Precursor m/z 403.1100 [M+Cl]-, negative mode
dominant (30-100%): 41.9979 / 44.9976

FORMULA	C17H24N2O5S
PRECURSOR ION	C17H24ClN2O5S-
GROUPS	ester; amide; methoxy; thioether; benzene ring
SMILES	COC(=O)C(CCSC)NC(=O)CCNC(=O)c1cccc(OC)c1
NAME	methyl N-((3-methoxyphenyl)carbonyl)-beta-alanylmethioninate
INSTRUMENT	Orbitrap ID-X
COLLISION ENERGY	NCE 60%
